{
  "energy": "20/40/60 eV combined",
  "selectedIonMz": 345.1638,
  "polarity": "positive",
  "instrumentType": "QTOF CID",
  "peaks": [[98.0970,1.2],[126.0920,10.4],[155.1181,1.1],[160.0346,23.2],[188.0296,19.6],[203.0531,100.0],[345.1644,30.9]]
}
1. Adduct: [M+H]+
2. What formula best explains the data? C19H24N2O2S
3. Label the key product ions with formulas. 203.0531 C12H11OS+; 188.0296 C11H8OS+; 160.0346 C10H8S+; 126.0920 C7H12NO+
4. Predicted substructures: amide; methoxy; tertiary amine; benzene ring; piperidine; thiophene
5. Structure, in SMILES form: C1(C(=O)NCc2ccc(-c3ccc(OC)cc3)s2)CCN(C)CC1
6. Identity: N-{[5-(4-methoxyphenyl)thiophen-2-yl]methyl}-1-methylpiperidine-4-carboxamide
